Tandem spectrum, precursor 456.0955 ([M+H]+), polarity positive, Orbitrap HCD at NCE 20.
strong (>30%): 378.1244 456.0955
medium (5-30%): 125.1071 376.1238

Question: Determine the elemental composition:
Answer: C20H20ClF2N3O3S
Question: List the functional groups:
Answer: amide; tertiary amine; aniline nitrogen; sulfonamide; benzene ring; piperazine; pyrrolidine
Question: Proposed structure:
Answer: O=C(c1cc(S(=O)(=O)Nc2ccccc2F)c(F)cc1Cl)N1CCN2CCCC2C1
